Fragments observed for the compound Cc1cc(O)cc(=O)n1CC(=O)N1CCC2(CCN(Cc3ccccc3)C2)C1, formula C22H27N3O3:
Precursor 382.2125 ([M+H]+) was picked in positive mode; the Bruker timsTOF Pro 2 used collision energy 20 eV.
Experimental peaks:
166.0506:63 217.1706:100 256.0981:6 382.2140:52
CCS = 189.2
